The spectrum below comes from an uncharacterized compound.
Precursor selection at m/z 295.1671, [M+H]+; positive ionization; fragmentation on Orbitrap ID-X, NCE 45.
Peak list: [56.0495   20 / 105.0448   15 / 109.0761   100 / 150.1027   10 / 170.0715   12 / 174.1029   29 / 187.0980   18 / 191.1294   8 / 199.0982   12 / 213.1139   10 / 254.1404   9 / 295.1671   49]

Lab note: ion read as [M+H]+, so M = 295.1671 - 1.0073 = 294.1598 Da.
Q: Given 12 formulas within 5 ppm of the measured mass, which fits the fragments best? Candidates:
C16H18N6 +1.8 ppm, 100%
C13H19FN6O -2.1 ppm, 82%
C12H23FN2O5 +2.5 ppm, 21%
C8H22N8O2S +4.0 ppm, 49%
C15H23ClN4 -4.4 ppm, 75%
Final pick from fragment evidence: C16H18N6, at +1.8 ppm, RDBE 11.
Breaking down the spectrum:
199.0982 C11H11N4+, loss of C5H8N2
187.0980 C10H11N4+, loss of C6H8N2
170.0715 C10H8N3+, loss of C6H11N3
109.0761 C6H9N2+, loss of C10H10N4
105.0448 C6H5N2+, loss of C10H14N4
Putative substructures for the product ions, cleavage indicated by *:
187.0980 *Nc1cc(C)nc(-c2cccnc2)n1
170.0715 *c1cc(C)nc(-c2cccnc2)n1
109.0761 *c1c(C)nn(C)c1C
Formula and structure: C16H18N6; Cc1cc(Nc2c(C)nn(C)c2C)nc(-c2cccnc2)n1
